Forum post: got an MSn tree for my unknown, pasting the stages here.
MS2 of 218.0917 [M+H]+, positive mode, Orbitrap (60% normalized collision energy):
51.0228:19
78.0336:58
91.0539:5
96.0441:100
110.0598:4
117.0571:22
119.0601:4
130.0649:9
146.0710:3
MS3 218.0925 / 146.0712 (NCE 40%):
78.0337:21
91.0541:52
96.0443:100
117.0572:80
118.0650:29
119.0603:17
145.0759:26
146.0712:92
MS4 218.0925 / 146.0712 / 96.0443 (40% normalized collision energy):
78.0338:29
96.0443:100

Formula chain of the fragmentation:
C11H12N3O2+, minus C3H4O2 gives C8H8N3+
- What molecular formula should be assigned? C11H11N3O2
- Structure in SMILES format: CCc1c(C(=O)O)cnn1-c1ccccn1
